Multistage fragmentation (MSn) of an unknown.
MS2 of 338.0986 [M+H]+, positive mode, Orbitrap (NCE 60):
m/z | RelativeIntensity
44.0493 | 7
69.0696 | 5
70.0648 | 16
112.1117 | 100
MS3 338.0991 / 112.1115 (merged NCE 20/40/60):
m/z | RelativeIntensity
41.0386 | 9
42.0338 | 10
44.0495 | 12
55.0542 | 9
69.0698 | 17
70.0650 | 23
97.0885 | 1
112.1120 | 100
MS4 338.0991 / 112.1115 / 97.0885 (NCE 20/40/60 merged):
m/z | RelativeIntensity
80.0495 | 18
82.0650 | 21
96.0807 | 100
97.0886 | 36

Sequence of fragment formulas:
C15H20N3O2S2+, minus C8H6N2O2S2 gives C7H14N+, minus CH3 gives C6H11N+
- Give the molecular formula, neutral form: C15H19N3O2S2
- Candidate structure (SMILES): s1cccc1C(=O)CSc1nnc(CN2CCC(C)CC2)o1
- Identified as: 2-({5-[(4-methyl-1-piperidinyl)methyl]-1,3,4-oxadiazol-2-yl}sulfanyl)-1-(2-thienyl)ethanone
